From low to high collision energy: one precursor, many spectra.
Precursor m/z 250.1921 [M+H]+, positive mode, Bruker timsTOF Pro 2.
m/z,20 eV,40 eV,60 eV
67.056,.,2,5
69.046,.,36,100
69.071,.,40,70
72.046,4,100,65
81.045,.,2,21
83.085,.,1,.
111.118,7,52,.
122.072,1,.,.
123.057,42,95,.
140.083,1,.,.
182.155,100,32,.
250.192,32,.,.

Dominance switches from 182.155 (C11H20NO+) to 69.046 (C3H5N2+) across the collision energy range.
Q: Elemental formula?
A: C14H23N3O
Q: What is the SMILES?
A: CC1CCCC(NC(=O)CCn2cccn2)C1C
